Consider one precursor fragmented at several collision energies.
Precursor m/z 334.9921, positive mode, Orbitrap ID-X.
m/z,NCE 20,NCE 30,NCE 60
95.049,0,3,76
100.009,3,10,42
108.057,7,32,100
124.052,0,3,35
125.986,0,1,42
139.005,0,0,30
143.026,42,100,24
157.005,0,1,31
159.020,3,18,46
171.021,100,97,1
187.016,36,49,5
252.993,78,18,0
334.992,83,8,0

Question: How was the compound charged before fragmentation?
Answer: [M+H]+
Question: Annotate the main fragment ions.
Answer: 171.021 C8H8ClO2+; 159.020 C7H8ClO2+; 157.005 C7H6ClO2+; 143.026 C7H8ClO+; 100.009 C3H4N2S+
Question: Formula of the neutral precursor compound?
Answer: C11H11ClN2O4S2
Question: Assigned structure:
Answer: COc1cc(S(=O)(=O)Nc2nccs2)c(OC)cc1Cl
